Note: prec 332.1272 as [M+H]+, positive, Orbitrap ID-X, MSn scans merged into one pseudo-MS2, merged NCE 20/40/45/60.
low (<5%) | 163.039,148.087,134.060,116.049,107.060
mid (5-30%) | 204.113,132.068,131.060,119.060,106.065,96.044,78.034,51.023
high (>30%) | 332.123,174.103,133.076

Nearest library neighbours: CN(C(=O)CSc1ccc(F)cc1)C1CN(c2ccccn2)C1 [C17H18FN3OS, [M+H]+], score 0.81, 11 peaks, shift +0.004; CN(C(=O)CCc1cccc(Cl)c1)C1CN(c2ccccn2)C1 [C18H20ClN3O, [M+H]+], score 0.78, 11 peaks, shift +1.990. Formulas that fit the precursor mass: C16H18ClN5O (-0.2 ppm), C14H22FN3OS2 (+3.3 ppm), C13H19ClFN5O2 (-3.6 ppm); 29 CHNOPSFCl formulas within 5 ppm. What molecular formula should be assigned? C16H18ClN5O. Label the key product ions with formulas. 174.103 C10H12N3+; 133.076 C8H9N2+; 78.034 C5H4N+. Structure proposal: Cc1ccc(N2CC(N(C)C(=O)Nc3ccccc3Cl)C2)nn1.
